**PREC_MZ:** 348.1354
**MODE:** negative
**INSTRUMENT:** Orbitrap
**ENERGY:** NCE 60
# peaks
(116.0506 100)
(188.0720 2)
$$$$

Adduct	[M-H]-
Neutral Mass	349.1426
Formula	C20H19N3O3
Precursor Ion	C20H18N3O3-
Fragments	116.0506 C8H6N-
Smiles	CCOC(=O)c1cccc(NC(=O)c2cc(C)nn2-c2ccccc2)c1
Name	ETHYL 3-(3-METHYL-1-PHENYL-1H-PYRAZOLE-5-AMIDO)BENZOATE
